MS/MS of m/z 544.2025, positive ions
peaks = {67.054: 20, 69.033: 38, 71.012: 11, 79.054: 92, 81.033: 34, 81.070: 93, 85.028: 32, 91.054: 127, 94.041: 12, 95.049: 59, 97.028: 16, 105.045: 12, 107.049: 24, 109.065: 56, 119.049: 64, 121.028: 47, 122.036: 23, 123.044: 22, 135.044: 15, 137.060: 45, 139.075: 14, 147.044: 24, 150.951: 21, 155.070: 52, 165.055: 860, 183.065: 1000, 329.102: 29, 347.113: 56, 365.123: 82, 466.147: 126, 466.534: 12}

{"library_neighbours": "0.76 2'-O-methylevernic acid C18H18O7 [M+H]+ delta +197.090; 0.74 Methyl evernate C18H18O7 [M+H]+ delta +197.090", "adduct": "[M+NH4]+", "formula": "C24H30O13", "fragments": "466.147 C22H26O11+, 365.123 C18H21O8+, 183.065 C9H11O4+, 165.055 C9H9O3+, 119.049 C8H7O+, 91.054 C7H7+, 81.070 C6H9+, 79.054 C6H7+", "rdbe": "10", "class": "Tannins / Hydrolyzable tannins", "np_class": "Terpenoids > Monoterpenoids", "name": "6-O-Veratroylcatalpol", "smiles": "COc1ccc(C(=O)OC2C3C=COC(OC4OC(CO)C(O)C(O)C4O)C3C3(CO)OC23)cc1OC", "main_family": "Plantaginaceae", "instrument": "Orbitrap ID-X", "collision_energy": "merged NCE 15/20/60"}
